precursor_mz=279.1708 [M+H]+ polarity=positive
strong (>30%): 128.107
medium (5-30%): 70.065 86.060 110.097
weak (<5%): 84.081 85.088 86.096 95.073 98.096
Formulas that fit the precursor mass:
C8H22N8OS (-0.7 ppm), C15H22N2O3 (+1.7 ppm), C12H23FN2O4 (-2.4 ppm), C13H24F2N2S (+2.5 ppm), C15H25ClF2 (+8.0 ppm); 12 CHNOPSFCl formulas within 10 ppm
Composition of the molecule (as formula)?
C15H22N2O3
Determine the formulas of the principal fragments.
128.107 C7H14NO+, 110.097 C7H12N+, 70.065 C4H8N+
SMILES:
COc1cccc(NC(=O)CN2CC(C)OC(C)C2)c1
MS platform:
Bruker timsTOF Pro 2
Energy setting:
40 eV
Collision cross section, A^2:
171.2
